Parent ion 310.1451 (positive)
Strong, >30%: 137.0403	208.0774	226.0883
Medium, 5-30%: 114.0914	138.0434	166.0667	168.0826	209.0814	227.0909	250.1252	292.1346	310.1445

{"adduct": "[M+H]+", "formula": "C16H20FNO4", "name": "3-[1-(2-fluoro-5-methylphenyl)-N-(oxan-4-yl)formamido]propanoic acid", "smiles": "Cc1ccc(F)c(C(=O)N(CCC(=O)O)C2CCOCC2)c1", "instrument": "Bruker timsTOF Pro 2", "collision_energy": "20 eV", "ccs": "167.7"}
